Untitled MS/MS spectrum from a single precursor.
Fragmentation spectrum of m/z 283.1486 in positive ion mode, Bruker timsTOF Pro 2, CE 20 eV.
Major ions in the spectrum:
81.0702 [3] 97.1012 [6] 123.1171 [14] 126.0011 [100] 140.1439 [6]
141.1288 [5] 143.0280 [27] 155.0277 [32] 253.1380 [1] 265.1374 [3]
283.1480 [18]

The [M+H]+ assignment implies a neutral mass of 283.1486 - 1.0073 = 282.1413 Da.
Filtering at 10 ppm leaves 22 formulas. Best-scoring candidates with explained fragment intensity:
C14H22N2O2S +4.0 ppm, 98%
C13H24ClFO3 +5.4 ppm, 21%
C9H23ClN6S +7.0 ppm, 29%
Result: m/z 265.1374 explained (C14H21N2OS+, C14H22N2O2S); not explained (C9H23ClN6S).
In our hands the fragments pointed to C14H22N2O2S: +4.0 ppm, RDBE 5.
Explaining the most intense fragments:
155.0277 C6H7N2OS+, loss of C8H16O
143.0280 C5H7N2OS+, loss of C9H16O
140.1439 C9H18N+, loss of C5H5NO2S
126.0011 C5H4NOS+, loss of C9H19NO
123.1171 C9H15+, loss of C5H8N2O2S
Matched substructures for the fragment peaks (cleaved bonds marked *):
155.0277 *CNC(=O)c1csnc1C
143.0280 *NC(=O)c1csnc1C
126.0011 *C(=O)c1csnc1C
Everything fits Cc1nscc1C(=O)NCC1CCOC1C(C)(C)C, a C14H22N2O2S molecule.
